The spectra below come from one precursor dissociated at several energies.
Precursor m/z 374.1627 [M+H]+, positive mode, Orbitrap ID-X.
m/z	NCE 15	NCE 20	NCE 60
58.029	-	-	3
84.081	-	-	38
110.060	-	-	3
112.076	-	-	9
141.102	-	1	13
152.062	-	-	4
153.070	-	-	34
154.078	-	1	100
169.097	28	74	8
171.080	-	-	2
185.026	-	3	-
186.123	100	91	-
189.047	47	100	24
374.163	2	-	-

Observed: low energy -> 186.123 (C8H16N3O2+) base peak; high energy -> 154.078 (C12H10+) base peak.
Give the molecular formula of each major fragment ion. 189.047 C12H10Cl+; 186.123 C8H16N3O2+; 169.097 C8H13N2O2+; 154.078 C12H10+; 153.070 C12H9+; 141.102 C7H13N2O+; 84.081 C5H10N+
Which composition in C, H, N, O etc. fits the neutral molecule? C20H24ClN3O2
Proposed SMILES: CNC(=O)C1CCCN(C(=O)NC(C)c2ccc(Cl)c3ccccc23)C1
Which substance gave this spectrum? N1-[1-(4-chloronaphthalen-1-yl)ethyl]-N3-methylpiperidine-1,3-dicarboxamide
